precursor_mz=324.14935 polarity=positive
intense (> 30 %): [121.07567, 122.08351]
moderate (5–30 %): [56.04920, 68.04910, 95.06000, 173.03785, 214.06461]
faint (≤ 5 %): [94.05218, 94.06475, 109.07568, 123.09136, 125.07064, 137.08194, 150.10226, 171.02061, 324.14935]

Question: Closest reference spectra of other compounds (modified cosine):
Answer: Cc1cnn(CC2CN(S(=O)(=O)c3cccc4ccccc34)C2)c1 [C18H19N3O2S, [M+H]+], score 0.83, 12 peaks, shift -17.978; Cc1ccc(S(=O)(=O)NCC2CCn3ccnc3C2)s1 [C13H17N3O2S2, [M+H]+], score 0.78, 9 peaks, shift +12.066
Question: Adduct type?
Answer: [M+H]+
Question: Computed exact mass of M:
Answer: 323.1416
Question: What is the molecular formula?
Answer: C14H21N5O2S
Question: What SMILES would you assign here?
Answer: Cc1cnn(CC2CN(S(=O)(=O)c3c(C)nn(C)c3C)C2)c1
Question: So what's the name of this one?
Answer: 1,3,5-trimethyl-4-({3-[(4-methyl-1H-pyrazol-1-yl)methyl]azetidin-1-yl}sulfonyl)-1H-pyrazole
Question: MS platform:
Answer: Orbitrap ID-X
Question: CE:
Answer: NCE 60
